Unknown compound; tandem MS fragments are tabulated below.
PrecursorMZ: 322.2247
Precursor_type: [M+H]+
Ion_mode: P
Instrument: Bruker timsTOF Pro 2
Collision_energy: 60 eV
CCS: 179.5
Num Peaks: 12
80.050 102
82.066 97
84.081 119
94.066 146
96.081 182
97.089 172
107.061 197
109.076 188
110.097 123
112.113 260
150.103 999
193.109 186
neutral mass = 321.2165
precursor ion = C16H28N5O2+
fragments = 193.109 C9H13N4O+; 150.103 C8H12N3+; 112.113 C7H14N+; 109.076 C6H9N2+; 107.061 C6H7N2+; 97.089 C6H11N+; 96.081 C6H10N+; 94.066 C6H8N+
formula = C16H27N5O2
rdbe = 6
groups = alcohol, aniline nitrogen, urea, pyrrolidine, pyrimidine
smiles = CC(C)(O)C1CCCN1C(=O)NCc1cc(C)nc(N(C)C)n1
